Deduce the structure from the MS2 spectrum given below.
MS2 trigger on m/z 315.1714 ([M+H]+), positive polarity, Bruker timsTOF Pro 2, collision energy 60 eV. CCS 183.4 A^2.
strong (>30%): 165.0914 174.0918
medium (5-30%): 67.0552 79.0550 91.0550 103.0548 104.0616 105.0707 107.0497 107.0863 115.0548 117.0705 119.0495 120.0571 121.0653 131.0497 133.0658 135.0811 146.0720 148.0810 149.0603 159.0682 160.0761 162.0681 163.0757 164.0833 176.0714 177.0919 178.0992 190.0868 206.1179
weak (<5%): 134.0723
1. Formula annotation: C18H22N2O3
2. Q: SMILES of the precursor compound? COc1cc2c(cc1OC)CN(Cc1ncc(C3CC3)o1)CC2
